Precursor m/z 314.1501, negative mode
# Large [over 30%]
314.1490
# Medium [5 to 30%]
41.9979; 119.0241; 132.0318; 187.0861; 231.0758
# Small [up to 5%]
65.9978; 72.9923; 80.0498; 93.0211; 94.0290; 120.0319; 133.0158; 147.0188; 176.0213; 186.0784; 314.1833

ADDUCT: [M-H]-
FORMULA: C17H21N3O3
PRECURSOR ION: C17H20N3O3-
RDBE: 9
GROUPS: amide, pyridine
SMILES: CC(C)(C)c1cc(NC(=O)c2ccnc(OCC3CC3)c2)on1
INSTRUMENT: Orbitrap ID-X
COLLISION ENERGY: stepped or merged NCE 20/45/60
